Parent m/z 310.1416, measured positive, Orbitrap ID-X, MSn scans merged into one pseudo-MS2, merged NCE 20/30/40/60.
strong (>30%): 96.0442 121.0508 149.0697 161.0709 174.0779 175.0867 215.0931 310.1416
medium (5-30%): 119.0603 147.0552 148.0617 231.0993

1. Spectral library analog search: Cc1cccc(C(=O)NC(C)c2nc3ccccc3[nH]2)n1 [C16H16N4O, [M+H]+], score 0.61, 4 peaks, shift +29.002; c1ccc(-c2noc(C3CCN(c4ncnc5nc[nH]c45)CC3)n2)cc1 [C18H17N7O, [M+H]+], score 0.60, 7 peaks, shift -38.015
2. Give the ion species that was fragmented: [M+H]+
3. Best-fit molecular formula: C15H15N7O
4. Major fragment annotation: 175.0867 C10H11N2O+, 174.0779 C8H8N5+, 161.0709 C9H9N2O+, 149.0697 C6H7N5+, 148.0617 C6H6N5+, 147.0552 C8H7N2O+, 121.0508 C5H5N4+, 96.0442 C5H6NO+
5. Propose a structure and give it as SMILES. c1cc(N2CC(N(C)C(=O)c3ccccn3)C2)nn2cnnc12
